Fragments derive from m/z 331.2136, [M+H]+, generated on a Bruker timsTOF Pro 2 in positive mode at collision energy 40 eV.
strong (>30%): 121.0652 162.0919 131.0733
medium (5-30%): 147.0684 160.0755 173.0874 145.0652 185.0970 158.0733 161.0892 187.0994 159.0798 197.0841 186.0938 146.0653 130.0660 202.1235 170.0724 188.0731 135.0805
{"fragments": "187.0994 C10H11N4+, 186.0938 C12H12NO+, 162.0919 C10H12NO+, 160.0755 C10H10NO+, 159.0798 C11H11O+, 147.0684 C7H7N4+, 145.0652 C10H9O+, 121.0652 C8H9O+", "formula": "C18H26N4O2", "rdbe": "8", "name": "1-tert-butyl-N-[3-(4-methoxyphenyl)-2-methylpropyl]-1H-1,2,3-triazole-4-carboxamide", "smiles": "COc1ccc(CC(C)CNC(=O)c2cn(C(C)(C)C)nn2)cc1"}
